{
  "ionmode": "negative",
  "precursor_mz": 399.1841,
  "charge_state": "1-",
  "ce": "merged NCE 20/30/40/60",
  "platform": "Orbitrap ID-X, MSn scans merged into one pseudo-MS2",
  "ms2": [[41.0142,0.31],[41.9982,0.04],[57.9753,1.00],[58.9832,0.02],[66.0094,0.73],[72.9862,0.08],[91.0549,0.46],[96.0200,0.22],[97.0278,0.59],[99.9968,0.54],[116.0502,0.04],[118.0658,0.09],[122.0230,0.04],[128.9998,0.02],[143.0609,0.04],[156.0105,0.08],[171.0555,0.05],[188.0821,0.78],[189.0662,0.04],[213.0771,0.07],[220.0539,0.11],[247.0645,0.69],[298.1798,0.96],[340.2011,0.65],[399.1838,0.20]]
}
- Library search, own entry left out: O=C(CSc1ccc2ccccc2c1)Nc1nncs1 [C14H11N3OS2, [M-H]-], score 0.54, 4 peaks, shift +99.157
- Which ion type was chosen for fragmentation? [M-H]-
- Molecular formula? C21H28N4O2S
- Any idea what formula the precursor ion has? C21H27N4O2S-
- Determine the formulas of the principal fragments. 298.1798 C19H24NO2-; 247.0645 C11H11N4OS-; 118.0658 C8H8N-; 99.9968 C2H2N3S-; 91.0549 C7H7-
- Connectivity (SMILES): CC(C)C1CCC(C(=O)NC(Cc2ccccc2)C(=O)Nc2nncs2)CC1
